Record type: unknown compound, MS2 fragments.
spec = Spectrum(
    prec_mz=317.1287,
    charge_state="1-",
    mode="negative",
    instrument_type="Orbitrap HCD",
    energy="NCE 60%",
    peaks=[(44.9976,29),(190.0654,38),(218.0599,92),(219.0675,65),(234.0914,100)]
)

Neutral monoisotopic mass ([M-H]-): 317.1287 + 1.0073 = 318.1360 Da
22 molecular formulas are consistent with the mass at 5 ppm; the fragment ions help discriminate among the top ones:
C12H22N4O4S -0.6 ppm, 100%
C13H15FN8O +2.2 ppm, 91%
C12H19F5N2O2 -2.2 ppm, 100%
C20H18N2O2 -2.7 ppm, 100%
Fragment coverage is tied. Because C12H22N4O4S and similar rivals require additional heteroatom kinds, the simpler C20H18N2O2 is chosen (-2.7 ppm; RDBE 13).
Explaining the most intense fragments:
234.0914 C16H12NO-, loss of C4H5NO
219.0675 C15H9NO-, loss of C5H8NO
218.0599 C15H8NO-, loss of C5H9NO
190.0654 C14H8N-, loss of C6H9NO2
Cleaved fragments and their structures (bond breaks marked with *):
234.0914 *c1cc(-c2cccc(OC)c2)nc2ccccc12
219.0675 *Oc1cccc(-c2cc(*)c3ccccc3n2)c1
218.0599 *Oc1cccc(-c2cc(*)c3ccccc3n2)c1
Assigned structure c12ccccc1c(C(=O)NC1CC1)cc(-c1cccc(OC)c1)n2; molecular formula C20H18N2O2.
